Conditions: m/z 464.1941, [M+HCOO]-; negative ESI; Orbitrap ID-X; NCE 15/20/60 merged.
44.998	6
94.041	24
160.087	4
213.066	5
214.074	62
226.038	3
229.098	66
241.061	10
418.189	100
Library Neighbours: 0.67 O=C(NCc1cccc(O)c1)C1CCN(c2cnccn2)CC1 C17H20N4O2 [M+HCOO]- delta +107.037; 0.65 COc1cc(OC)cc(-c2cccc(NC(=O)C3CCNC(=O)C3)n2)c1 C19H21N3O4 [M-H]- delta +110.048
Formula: C23H25N5O3
Smiles: COc1cc(OC)cc(-c2cccc(NC(=O)C3CCN(c4cnccn4)CC3)n2)c1
